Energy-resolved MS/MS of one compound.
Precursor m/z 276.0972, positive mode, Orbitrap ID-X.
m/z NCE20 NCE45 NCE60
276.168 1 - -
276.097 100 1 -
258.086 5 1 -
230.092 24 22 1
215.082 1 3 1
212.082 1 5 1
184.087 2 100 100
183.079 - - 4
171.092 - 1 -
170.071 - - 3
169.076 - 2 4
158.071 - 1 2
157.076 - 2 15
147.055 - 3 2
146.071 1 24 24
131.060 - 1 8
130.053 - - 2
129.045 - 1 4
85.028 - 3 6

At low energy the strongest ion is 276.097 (C13H14N3O4+), but at high energy 184.087 (C11H10N3+) outgrows it.
Q: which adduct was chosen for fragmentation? [M+H]+
Top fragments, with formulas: 230.092 C12H12N3O2+, 184.087 C11H10N3+, 157.076 C10H9N2+, 146.071 C8H8N3+
Elemental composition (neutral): C13H13N3O4
Structure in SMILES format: O=C(O)CCC(Nc1ncnc2ccccc12)C(=O)O
